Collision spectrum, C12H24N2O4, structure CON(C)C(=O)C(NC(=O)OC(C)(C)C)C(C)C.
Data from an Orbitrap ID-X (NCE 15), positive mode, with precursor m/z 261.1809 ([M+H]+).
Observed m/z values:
major at m/z 72.081; 161.128.
moderate at m/z 62.060; 205.118.
minor at m/z 116.070; 222.089.
